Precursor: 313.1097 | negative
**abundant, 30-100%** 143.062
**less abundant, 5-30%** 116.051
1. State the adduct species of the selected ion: [M-H]-
2. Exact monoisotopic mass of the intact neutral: 314.1168
3. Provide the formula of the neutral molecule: C19H14N4O
4. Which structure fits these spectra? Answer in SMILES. O=C(Nc1cnc2ccccc2c1)Nc1cnc2ccccc2c1
5. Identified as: 1,3-bis(quinolin-3-yl)urea
6. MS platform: Bruker timsTOF Pro 2
7. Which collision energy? 40 eV
8. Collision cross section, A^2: 178.2
